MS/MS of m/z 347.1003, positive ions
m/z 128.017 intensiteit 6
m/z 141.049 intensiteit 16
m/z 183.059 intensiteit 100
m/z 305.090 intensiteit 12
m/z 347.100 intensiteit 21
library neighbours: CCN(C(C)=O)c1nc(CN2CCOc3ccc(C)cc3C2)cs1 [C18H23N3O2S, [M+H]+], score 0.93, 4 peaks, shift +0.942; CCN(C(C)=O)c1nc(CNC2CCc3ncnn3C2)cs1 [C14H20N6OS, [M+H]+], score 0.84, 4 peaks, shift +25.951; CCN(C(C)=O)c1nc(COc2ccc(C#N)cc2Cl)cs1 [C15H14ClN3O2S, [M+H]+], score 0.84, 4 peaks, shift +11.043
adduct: [M+H]+
formula: C16H18N4OS2
smiles: CCN(C(C)=O)c1nc(CSc2nc(C)cc(C)c2C#N)cs1
instrument: Bruker timsTOF Pro 2
collision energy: 20 eV
ccs: 179.0
